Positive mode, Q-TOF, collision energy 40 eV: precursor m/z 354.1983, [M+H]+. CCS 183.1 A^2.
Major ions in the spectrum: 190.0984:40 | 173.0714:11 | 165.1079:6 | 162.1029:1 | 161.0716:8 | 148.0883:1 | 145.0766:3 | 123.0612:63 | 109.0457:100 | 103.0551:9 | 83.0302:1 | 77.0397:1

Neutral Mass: 353.1903
Precursor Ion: C21H25FN3O+
Diagnostic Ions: 109.0457 = fluorobenzyl
Formula: C21H24FN3O
Rdbe: 11
Smiles: CC(C)(C)C(NCc1cc(=O)n2cccc(C)c2n1)c1ccc(F)cc1
Name: 2-({[1-(4-fluorophenyl)-2,2-dimethylpropyl]amino}methyl)-9-methyl-4H-pyrido[1,2-a]pyrimidin-4-one
